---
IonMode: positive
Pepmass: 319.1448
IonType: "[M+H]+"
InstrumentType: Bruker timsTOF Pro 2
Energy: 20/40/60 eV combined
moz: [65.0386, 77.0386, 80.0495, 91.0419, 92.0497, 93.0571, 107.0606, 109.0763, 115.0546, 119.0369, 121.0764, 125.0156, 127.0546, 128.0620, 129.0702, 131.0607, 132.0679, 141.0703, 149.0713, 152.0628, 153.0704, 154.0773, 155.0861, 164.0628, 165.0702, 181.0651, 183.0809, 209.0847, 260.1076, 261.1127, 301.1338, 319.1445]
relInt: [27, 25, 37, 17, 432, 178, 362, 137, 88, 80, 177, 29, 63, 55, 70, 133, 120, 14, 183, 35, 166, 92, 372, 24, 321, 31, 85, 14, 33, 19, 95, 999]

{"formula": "C20H18N2O2", "groups": "amide; benzene ring; pyridine", "smiles": "c1ccccc1-c1ccccc1OCC(=O)NCc1ccccn1"}
